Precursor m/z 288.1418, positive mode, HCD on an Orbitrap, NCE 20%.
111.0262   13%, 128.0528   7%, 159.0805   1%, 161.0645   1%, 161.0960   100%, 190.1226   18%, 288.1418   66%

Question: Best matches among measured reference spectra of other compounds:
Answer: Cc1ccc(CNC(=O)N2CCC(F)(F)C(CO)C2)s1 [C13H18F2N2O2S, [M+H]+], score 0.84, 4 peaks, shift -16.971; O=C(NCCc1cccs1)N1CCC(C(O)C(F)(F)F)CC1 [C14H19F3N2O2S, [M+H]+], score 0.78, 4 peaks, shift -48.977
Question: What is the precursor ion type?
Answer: [M+H]+
Question: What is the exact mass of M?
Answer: 287.1344
Question: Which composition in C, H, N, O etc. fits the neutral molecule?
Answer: C17H21NOS
Question: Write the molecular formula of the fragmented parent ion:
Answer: C17H22NOS+
Question: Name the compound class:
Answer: Tetralins
Question: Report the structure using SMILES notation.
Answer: COc1cccc2c1CCC(NCCc1cccs1)C2
